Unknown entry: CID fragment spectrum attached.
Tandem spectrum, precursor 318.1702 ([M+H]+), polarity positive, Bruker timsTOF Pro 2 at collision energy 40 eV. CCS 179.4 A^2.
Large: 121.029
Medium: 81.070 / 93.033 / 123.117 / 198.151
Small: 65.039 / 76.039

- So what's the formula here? C18H23NO4
- Annotated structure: CC(NC(=O)COC(=O)c1ccccc1O)C1CC2CCC1C2
